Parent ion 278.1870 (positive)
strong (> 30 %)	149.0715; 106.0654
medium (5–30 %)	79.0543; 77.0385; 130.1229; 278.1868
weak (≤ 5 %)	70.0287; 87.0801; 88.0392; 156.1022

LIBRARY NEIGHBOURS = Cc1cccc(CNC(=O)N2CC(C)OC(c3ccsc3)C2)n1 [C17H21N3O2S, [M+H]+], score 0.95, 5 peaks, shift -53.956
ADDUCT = [M+H]+
FORMULA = C15H23N3O2
FRAGMENTS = 149.0715 C8H9N2O+, 106.0654 C7H8N+, 79.0543 C6H7+
GROUPS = urea, pyridine, morpholine
SMILES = CCC1(C)CN(C(=O)NCc2cccc(C)n2)CCO1
INSTRUMENT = Bruker timsTOF Pro 2
COLLISION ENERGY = 20/40/60 eV combined
CCS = 167.1
